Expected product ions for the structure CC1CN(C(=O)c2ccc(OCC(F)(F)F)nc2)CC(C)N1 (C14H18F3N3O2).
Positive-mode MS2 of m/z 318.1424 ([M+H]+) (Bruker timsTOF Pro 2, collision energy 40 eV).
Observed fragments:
93.0216|0.06
136.0380|0.05
176.0328|0.14 [C7H5F3NO+]
204.0284|1.00 [C8H5F3NO2+]
Ion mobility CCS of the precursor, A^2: 179.7
